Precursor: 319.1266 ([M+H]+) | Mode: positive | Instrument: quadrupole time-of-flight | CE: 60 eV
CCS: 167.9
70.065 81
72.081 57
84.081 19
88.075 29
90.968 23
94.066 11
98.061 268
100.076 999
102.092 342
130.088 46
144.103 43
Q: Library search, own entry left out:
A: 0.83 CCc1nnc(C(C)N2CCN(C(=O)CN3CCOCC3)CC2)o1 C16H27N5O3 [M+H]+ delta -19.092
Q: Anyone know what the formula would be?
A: C12H22N4O2S2
Q: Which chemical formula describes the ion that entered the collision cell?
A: C12H23N4O2S2+
Q: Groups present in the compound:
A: alcohol; tertiary amine; thioether; morpholine
Q: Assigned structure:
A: C1COCCN1CC(O)CN(C)Cc1nnc(SC)s1
